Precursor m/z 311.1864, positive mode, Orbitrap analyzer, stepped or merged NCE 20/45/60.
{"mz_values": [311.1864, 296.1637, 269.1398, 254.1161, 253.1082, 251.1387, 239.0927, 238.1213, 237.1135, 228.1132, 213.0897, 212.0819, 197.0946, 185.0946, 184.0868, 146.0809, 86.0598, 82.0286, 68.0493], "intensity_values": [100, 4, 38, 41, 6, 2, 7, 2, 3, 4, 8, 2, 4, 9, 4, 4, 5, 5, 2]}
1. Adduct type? [M+H]+
2. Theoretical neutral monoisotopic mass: 310.1794
3. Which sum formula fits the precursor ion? C18H23N4O+
4. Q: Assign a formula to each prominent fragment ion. 296.1637 C17H20N4O+; 269.1398 C15H17N4O+; 254.1161 C14H14N4O+; 253.1082 C14H13N4O+; 237.1135 C14H13N4+; 185.0946 C11H11N3+; 184.0868 C11H10N3+
5. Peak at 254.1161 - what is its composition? C14H14N4O+
6. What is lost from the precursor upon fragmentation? CH3 (a methyl radical) to 296.1637; C3H6 (propene) to 269.1398
7. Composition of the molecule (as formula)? C18H22N4O
8. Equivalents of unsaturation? 10
9. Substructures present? methoxy, benzene ring, pyrazole, pyrimidine
10. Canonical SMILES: COc1ccccc1-c1c(C)nn2c(NC(C)C)cc(C)nc12
